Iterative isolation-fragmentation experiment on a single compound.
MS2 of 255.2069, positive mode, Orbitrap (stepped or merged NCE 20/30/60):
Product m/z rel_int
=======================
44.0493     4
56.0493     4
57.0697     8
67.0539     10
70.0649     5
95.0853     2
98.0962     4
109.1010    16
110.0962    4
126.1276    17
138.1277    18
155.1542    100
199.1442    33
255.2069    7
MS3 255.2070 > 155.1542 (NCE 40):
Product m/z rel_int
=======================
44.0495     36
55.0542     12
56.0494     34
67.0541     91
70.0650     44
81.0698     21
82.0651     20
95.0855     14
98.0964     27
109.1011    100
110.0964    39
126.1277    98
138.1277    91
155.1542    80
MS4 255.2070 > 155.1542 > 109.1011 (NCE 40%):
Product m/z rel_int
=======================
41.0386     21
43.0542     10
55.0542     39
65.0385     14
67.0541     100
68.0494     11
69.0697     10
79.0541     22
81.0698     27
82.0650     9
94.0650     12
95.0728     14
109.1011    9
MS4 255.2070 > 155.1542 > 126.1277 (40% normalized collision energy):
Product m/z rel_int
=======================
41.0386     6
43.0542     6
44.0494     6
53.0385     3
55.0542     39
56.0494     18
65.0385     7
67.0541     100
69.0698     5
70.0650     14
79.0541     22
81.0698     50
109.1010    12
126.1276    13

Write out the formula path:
C14H27N2O2+ -(C5H8O2)-> C9H19N2+ -(CH6N2)-> C8H13+
C14H27N2O2+ -(C5H8O2)-> C9H19N2+ -(CH3N)-> C8H16N+
{"adduct": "[M+H]+", "formula": "C14H26N2O2", "smiles": "CC(C)(C)OC(=O)N1CCCC2(CCNCC2)C1"}
